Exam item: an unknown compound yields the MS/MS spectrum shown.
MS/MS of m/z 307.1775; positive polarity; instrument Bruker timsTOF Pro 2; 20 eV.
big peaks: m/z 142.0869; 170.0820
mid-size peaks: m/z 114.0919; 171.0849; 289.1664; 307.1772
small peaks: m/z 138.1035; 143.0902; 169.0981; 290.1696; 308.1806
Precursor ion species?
[M+H]+
What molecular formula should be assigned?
C15H22N4O3
Which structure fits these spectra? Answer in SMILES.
Cc1nccnc1CCNC(=O)CN1CCCCC(O)C1=O
